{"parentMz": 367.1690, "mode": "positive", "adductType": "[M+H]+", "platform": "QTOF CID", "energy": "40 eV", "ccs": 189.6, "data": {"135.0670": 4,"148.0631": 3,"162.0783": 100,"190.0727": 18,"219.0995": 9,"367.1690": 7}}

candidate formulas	C21H25F3S (-3.2 ppm), C19H19FN6O (+3.5 ppm), C19H27FN2S2 (+4.8 ppm), C15H28Cl2N4O2 (+7.6 ppm), C12H24FN6O4P (+10.0 ppm); 76 CHNOPSFCl formulas within 10 ppm
formula	C19H19FN6O
name	1-[4-(2-fluorophenyl)-1,2,3,6-tetrahydropyridin-1-yl]-2-[methyl(7H-purin-6-yl)amino]ethan-1-one
smiles	CN(CC(=O)N1CC=C(c2ccccc2F)CC1)c1ncnc2nc[nH]c12
